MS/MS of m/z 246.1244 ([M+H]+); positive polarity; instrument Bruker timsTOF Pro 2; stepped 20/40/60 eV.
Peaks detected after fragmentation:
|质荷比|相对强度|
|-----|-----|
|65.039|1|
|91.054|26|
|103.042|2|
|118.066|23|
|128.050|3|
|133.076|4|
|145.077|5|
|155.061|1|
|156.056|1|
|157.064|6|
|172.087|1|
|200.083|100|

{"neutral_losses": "C2H6O (ethanol) to 200.083", "formula": "C13H15N3O2", "name": "ethyl 5-amino-1-(4-methylphenyl)-1H-imidazole-4-carboxylate", "smiles": "c1cc(C)ccc1-n1cnc(C(=O)OCC)c1N"}
